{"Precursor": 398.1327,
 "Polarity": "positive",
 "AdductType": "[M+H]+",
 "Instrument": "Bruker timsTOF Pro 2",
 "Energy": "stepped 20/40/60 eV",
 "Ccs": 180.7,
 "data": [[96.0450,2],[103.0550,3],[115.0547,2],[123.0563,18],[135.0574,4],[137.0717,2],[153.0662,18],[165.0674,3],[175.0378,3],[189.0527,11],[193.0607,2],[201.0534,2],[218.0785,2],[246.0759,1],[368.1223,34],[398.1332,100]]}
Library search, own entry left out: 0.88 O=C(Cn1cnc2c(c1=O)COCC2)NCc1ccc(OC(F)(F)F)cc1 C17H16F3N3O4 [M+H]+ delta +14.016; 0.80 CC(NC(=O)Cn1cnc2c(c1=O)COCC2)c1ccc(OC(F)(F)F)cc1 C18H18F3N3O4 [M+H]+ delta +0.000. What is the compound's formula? C18H18F3N3O4. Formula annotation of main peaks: 368.1223 C17H17F3N3O3+; 189.0527 C9H8F3O+; 153.0662 C7H9N2O2+. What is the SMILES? O=C(Cn1cnc2c(c1=O)COCC2)NCCc1ccc(OC(F)(F)F)cc1.
